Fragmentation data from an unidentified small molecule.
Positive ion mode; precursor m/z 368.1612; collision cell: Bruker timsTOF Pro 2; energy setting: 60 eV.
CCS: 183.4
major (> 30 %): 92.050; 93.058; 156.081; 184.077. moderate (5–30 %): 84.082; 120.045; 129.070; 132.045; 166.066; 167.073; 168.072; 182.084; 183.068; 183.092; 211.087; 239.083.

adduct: [M+H]+
formula: C20H21N3O4
groups: carboxylic acid, amide, benzene ring, pyridine, piperidine
smiles: O=C(Cc1cccnc1)Nc1cccc(C(=O)N2CCCCC2C(=O)O)c1
